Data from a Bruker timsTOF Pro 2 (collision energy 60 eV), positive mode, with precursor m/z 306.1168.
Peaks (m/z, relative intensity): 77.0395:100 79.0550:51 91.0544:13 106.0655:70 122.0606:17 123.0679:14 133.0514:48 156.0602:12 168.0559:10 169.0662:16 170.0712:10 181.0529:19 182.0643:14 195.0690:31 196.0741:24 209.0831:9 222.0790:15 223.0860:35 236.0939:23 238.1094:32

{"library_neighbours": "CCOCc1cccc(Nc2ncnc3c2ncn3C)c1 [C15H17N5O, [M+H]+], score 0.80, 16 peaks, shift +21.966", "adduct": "[M+H]+", "neutral_mass": "305.1088", "candidate_formulas": "C14H13F2N5O (+2.3 ppm), C8H15F4N5O3 (-5.2 ppm), C9H13F6N5 (+6.6 ppm), C8H16ClN9O2 (-6.6 ppm); 38 CHNOPSFCl formulas within 10 ppm", "formula": "C14H13F2N5O", "precursor_ion": "C14H14F2N5O+", "fragments": "133.0514 C6H5N4+, 122.0606 C7H8NO+, 106.0655 C7H8N+", "smiles": "Cc1ccc(Nc2ncnc3c2cnn3C)cc1OC(F)F"}
